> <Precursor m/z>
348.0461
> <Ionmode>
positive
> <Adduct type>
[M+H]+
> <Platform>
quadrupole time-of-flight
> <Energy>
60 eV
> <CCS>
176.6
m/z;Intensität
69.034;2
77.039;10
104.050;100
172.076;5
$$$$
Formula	C17H14ClNO3S
Smiles	c1(Cl)ccccc1S(=O)(=O)Cc1nc(-c2ccccc2)oc1C
Name	4-[(2-chlorobenzenesulfonyl)methyl]-5-methyl-2-phenyl-1,3-oxazole
